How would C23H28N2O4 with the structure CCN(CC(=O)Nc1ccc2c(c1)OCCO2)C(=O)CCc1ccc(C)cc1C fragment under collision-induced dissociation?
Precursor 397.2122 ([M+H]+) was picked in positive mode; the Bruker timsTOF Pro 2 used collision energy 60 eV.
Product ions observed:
strong (>30%): 119.086 [C9H11+]
medium (5-30%): 91.055 [C7H7+] 133.102 [C10H13+]
weak (<5%): 117.071 [C9H9+]
Collision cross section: 284.2
